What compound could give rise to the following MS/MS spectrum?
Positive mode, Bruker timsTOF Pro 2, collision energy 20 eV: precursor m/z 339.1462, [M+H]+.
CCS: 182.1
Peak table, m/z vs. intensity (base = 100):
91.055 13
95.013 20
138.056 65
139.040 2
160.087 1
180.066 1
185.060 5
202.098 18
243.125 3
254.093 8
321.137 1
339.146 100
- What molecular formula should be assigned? C18H18N4O3
- What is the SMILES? O=C(c1ccoc1)N1CCOCC1c1ncn(Cc2ccccc2)n1
